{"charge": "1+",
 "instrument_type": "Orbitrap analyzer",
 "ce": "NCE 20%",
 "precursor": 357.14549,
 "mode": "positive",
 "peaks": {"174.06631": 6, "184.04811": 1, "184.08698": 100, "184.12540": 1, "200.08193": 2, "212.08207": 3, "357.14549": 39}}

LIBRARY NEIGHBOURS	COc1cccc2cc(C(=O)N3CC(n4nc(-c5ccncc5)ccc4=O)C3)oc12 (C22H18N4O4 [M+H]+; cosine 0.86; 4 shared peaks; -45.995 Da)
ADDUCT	[M+H]+
NEUTRAL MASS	356.1386
FORMULA	C20H16N6O
FRAGMENTS	212.08207 C12H10N3O+; 184.08698 C11H10N3+; 174.06631 C9H8N3O+
SMILES	c12ccccc1nc(N1CC(n3nc(-c4ccncc4)ccc3=O)C1)cn2
